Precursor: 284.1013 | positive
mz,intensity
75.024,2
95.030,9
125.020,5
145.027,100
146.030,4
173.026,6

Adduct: [M+H]+
Neutral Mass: 283.0932
Formula: C13H12F3N3O
Precursor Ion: C13H13F3N3O+
Smiles: Cc1cc(NC(=O)c2cccc(C(F)(F)F)c2)n(C)n1
Instrument: Bruker timsTOF Pro 2
Collision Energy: 60 eV
Ccs: 166.7
